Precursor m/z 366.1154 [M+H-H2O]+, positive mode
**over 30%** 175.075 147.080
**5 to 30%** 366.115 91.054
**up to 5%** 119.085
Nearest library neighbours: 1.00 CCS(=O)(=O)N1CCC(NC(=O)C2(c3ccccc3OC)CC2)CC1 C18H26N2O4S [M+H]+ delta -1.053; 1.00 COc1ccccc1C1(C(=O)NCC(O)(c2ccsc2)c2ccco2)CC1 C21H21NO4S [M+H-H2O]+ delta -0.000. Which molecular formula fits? C21H21NO4S. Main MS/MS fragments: 175.075 C11H11O2+, 147.080 C10H11O+, 91.054 C7H7+. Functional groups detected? amide; alcohol; methoxy; benzene ring; furan; thiophene. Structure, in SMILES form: COc1ccccc1C1(C(=O)NCC(O)(c2ccoc2)c2cccs2)CC1. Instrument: Orbitrap ID-X. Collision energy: 20% (normalized).
